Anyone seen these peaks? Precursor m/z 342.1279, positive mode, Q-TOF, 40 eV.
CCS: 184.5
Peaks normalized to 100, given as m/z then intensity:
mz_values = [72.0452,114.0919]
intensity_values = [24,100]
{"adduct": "[M+H]+", "formula": "C18H19N3O2S", "rdbe": "11", "groups": "amide; thioether; benzene ring", "smiles": "CN(C)C(=O)CCCSc1nnc(-c2cccc3ccccc23)o1"}
